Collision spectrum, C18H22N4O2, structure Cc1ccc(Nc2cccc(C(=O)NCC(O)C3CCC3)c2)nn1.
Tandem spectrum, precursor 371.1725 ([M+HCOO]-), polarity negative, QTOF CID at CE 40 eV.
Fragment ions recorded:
182.0723 51
184.0881 77
200.0834 7
212.0833 7
213.1039 5
213.1142 3
224.0834 7
225.0772 2
227.0938 13
239.0935 40
241.1094 46
279.1258 10
295.1201 8
307.1556 3
323.1504 35
325.1667 100
